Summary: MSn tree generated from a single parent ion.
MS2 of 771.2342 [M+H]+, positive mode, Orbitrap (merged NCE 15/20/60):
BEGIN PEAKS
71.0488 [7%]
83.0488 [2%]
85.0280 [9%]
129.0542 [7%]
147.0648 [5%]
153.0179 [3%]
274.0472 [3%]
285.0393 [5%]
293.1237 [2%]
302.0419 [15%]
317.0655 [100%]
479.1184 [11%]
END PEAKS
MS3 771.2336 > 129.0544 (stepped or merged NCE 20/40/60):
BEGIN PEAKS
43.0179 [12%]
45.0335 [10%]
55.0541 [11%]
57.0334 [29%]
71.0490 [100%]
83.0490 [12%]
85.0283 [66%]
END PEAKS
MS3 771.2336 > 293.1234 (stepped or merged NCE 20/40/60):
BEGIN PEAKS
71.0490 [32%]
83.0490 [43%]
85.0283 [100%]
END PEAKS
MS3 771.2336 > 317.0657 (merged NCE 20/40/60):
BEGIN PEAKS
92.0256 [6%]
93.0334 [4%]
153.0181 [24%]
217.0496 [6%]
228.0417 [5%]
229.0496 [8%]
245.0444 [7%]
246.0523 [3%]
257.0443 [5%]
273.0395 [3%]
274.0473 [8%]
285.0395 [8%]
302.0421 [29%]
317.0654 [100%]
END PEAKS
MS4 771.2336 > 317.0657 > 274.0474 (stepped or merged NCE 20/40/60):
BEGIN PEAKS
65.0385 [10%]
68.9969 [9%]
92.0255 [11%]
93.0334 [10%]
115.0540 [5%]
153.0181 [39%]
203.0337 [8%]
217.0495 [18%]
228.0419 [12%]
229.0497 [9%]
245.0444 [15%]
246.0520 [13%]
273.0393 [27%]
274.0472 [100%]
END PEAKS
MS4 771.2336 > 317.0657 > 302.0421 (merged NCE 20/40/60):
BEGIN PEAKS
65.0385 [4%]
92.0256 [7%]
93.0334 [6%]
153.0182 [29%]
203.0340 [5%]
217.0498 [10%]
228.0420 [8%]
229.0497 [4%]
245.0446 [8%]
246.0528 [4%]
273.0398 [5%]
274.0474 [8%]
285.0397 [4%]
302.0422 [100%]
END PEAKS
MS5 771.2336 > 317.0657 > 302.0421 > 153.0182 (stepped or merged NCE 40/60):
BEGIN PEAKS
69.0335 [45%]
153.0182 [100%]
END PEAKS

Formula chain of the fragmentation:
C34H43O20+ -(C28H34O17)-> C6H9O3+
C34H43O20+ -(C22H22O12)-> C12H21O8+
C34H43O20+ -(C18H30O13)-> C16H13O7+ -(C2H3O)-> C14H10O6+
C34H43O20+ -(C18H30O13)-> C16H13O7+ -(CH3)-> C15H10O7+ -(C8H5O3)-> C7H5O4+
{"formula": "C34H42O20", "class": "Phenylpropanoids and polyketides > Flavonoids > Flavonoid glycosides", "np_class": "Shikimates and Phenylpropanoids / Flavonoids / Flavonols", "smiles": "o1c(-c2ccc(O)c(OC)c2)c(OC2OC(COC3OC(C)C(O)C(O)C3O)C(O)C(O)C2OC2OC(C)C(O)C(O)C2O)c(=O)c2c(O)cc(O)cc12", "name": "Typhaneoside", "reported_from": "Calendula officinalis"}
